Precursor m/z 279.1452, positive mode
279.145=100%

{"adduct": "[M+H]+", "formula": "C13H18N4O3", "instrument": "Orbitrap ID-X", "collision_energy": "NCE 20%"}
